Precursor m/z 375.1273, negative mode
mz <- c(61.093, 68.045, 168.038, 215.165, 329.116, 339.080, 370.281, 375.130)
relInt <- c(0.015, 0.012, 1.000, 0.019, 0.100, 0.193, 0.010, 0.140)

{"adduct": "[M-H]-", "candidate_formulas": "C18H18F2N4O3 (-0.3 ppm), C17H26Cl2F4 (-0.5 ppm), C11H21FN10S2 (-8.1 ppm), C17H13FN10 (+9.9 ppm); 121 CHNOPSFCl formulas within 10 ppm", "formula": "C18H18F2N4O3", "precursor_ion": "C18H17F2N4O3-", "smiles": "COc1ccc(CCNC(=O)c2ccc3nnc(C(F)F)n3c2)cc1OC", "instrument": "Bruker timsTOF Pro 2", "collision_energy": "20 eV", "ccs": "192.2"}
